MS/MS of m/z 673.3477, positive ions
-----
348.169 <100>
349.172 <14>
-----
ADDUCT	[2M+Na]+
NEUTRAL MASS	325.1790
FORMULA	C19H23N3O2
FRAGMENTS	348.169 C19H23N3NaO2+
RDBE	10
INSTRUMENT	Bruker timsTOF Pro 2
COLLISION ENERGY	40 eV
CCS	252.3
